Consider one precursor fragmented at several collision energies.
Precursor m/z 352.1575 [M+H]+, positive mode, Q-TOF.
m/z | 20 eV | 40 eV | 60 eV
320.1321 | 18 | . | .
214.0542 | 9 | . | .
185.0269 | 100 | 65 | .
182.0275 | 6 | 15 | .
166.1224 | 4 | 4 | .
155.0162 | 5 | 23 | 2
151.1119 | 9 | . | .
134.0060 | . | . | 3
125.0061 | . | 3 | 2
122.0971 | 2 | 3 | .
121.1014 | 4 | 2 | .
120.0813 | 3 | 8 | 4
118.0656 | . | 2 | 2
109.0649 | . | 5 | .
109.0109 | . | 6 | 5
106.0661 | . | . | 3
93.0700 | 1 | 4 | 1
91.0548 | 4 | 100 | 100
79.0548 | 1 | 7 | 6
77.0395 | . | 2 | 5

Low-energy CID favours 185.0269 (C8H9O3S+), whereas high-energy CID favours 91.0548 (C7H7+).
Fragmentation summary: 320.1321 C17H22NO3S+; 185.0269 C8H9O3S+; 182.0275 C8H8NO2S+; 155.0162 C7H7O2S+; 91.0548 C7H7+. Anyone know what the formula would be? C18H25NO4S. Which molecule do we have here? 1-cyclopropyl-2-[2-(methoxymethyl)benzenesulfonyl]-7-oxa-2-azaspiro[3.5]nonane. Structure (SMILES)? COCc1ccccc1S(=O)(=O)N1CC2(CCOCC2)C1C1CC1.
